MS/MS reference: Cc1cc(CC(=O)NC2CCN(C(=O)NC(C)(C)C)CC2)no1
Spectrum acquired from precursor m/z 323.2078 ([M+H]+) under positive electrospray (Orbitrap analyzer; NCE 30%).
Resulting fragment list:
56.049 <6> [C3H6N+]
84.080 <100> [C5H10N+]
101.107 <12> [C5H13N2+]
123.055 <18> [C6H7N2O+]
124.039 <9> [C6H6NO2+]
127.086 <20> [C6H11N2O+]
128.070 <6>
128.107 <14> [C7H14NO+]
134.096 <6>
176.093 <10>
204.087 <7>
206.129 <9> [C11H16N3O+]
207.112 <7> [C11H15N2O2+]
224.139 <52> [C11H18N3O2+]
250.118 <10> [C12H16N3O3+]
